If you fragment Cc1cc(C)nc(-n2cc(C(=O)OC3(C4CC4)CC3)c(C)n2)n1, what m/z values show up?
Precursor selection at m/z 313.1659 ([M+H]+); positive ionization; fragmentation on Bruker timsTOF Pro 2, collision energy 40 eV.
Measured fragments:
       mz        RA Annotation
-----------------------------
 107.0606        15   C6H7N2+
 146.0845        11  C9H10N2+
 148.0873         5
 161.1080         4 C10H13N2+
 172.0878         7 C10H10N3+
 189.1146        25 C10H13N4+
 215.0937        14 C11H11N4O+
 233.1041       100 C11H13N4O2+
